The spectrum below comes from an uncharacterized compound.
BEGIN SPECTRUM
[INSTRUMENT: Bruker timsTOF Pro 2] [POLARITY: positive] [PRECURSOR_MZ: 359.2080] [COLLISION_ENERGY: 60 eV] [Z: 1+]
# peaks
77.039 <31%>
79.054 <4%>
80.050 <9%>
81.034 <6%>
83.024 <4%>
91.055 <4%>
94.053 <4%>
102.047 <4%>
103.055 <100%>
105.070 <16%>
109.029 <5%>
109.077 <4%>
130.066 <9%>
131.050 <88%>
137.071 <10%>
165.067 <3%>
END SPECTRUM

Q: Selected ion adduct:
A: [M+H]+
Q: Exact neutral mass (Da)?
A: 358.2005
Q: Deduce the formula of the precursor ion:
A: C19H27N4O3+
Q: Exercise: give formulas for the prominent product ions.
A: 137.071 C7H9N2O+; 131.050 C9H7O+; 130.066 C9H8N+; 105.070 C8H9+; 103.055 C8H7+; 81.034 C5H5O+; 80.050 C5H6N+; 77.039 C6H5+
Q: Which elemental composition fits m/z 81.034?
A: C5H5O+
Q: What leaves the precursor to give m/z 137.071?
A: C12H18N2O2
Q: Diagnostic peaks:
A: 91.055 = benzyl/tropylium, 77.039 = phenyl
Q: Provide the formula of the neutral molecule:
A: C19H26N4O3
Q: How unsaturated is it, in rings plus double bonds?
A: 9
Q: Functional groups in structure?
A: amide, tertiary amine, benzene ring
Q: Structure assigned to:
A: 4-[2-(dimethylamino)ethyl]-N-[4-(3-methyl-1,2,4-oxadiazol-5-yl)oxan-4-yl]benzamide
Q: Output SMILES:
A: CN(C)CCc1ccc(C(=O)NC2(c3nc(C)no3)CCOCC2)cc1
